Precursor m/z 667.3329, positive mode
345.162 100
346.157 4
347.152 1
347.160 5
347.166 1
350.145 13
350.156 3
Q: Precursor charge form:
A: [2M+Na]+
Q: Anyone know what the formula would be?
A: C17H26N2O2S
Q: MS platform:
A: Bruker timsTOF Pro 2
Q: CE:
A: 20/40/60 eV combined
Q: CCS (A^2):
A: 248.6
